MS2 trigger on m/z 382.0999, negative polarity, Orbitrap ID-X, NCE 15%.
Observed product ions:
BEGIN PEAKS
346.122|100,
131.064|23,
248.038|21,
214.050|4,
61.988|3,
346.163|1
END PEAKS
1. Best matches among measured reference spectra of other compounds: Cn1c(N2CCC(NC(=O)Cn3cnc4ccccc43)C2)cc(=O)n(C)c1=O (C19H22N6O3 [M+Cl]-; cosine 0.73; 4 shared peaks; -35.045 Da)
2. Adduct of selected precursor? [M+Cl]-
3. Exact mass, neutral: 347.1304
4. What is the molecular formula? C17H21N3O3S
5. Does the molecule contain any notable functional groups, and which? amide, lactam, ketone, thioether, benzene ring
6. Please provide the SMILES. CCN=C1SC(CC(=O)Nc2ccc(C(C)=O)cc2)C(=O)N1CC
